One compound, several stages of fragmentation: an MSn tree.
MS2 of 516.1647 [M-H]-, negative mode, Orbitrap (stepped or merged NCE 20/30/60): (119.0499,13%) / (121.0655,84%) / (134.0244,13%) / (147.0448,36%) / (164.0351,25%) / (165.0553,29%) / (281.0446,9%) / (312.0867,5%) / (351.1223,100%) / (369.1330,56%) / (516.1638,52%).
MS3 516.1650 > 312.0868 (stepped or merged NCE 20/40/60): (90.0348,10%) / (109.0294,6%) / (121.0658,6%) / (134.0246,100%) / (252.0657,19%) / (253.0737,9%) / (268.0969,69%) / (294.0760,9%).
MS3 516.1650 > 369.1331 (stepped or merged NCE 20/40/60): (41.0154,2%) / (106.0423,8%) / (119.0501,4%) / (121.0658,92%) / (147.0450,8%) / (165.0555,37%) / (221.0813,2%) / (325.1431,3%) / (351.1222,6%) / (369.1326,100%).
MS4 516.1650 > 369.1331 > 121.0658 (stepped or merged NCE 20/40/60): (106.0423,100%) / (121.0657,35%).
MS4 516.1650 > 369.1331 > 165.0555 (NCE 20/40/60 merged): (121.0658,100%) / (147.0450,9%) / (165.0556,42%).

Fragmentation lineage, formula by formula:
C29H26NO8- -(C12H12O3)-> C17H14NO5-
C29H26NO8- -(C8H5NO2)-> C21H21O6- -(C13H12O5)-> C8H9O-
C29H26NO8- -(C8H5NO2)-> C21H21O6- -(C12H12O3)-> C9H9O3-
formula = C29H27NO8
smiles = o1[nH]c(=O)c2ccc(COc3ccc(C(=O)c4ccc(OC5CCCC5)cc4O)cc3CCC(=O)O)cc12
